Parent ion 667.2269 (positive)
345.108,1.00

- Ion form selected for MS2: [2M+Na]+
- Theoretical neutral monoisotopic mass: 322.1178
- So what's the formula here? C16H14N6O2
- Product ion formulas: 345.108 C16H14N6NaO2+
- MS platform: Bruker timsTOF Pro 2
- Which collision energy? 20 eV
- CCS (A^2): 241.9
